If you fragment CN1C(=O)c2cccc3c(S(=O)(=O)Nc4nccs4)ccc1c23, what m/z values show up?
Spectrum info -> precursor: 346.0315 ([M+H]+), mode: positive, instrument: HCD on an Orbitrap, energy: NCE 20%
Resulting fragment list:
strong (>30%): 246.022 [C12H8NO3S+] 346.031 [C15H12N3O3S2+]
medium (5-30%): 182.060 [C12H8NO+] 198.055
weak (<5%): 183.068 [C12H9NO+] 184.075 [C12H10NO+] 186.055
